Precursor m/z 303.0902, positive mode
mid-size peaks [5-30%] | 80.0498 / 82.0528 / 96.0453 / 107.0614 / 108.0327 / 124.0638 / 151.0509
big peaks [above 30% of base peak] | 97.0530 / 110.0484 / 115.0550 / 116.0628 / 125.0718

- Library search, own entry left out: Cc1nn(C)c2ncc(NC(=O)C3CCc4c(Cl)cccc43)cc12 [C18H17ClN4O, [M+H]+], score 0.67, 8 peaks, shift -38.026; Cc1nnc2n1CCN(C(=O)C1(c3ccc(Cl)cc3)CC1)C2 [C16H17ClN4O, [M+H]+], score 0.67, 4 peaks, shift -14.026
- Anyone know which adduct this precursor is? [M+H]+
- Which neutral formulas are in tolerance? C13H16ClFN2O3 (-1.4 ppm), C16H15ClN2O2 (+2.4 ppm), C13H19ClN2O2S (-8.8 ppm), C10H22O6S2 (-9.5 ppm); 54 CHNOPSFCl formulas within 10 ppm
- Empirical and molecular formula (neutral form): C16H15ClN2O2
- Structure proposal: Cn1cc(NC(=O)C2(c3cccc(Cl)c3)CC2)ccc1=O
- Can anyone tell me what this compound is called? 1-(3-chlorophenyl)-N-(1-methyl-6-oxo-1,6-dihydropyridin-3-yl)cyclopropane-1-carboxamide
- MS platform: Bruker timsTOF Pro 2
- Which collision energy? 60 eV
- Collision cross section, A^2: 176.4
